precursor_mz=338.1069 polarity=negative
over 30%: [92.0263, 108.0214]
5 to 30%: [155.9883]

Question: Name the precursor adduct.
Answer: [M-H]-
Question: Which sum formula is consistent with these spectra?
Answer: C16H21NO5S
Question: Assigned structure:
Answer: S(=O)(=O)(c1ccc(OCC(=O)O)cc1)N1CCC2CCCCC21
Question: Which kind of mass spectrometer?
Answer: Bruker timsTOF Pro 2
Question: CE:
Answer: 60 eV
Question: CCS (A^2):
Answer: 185.0
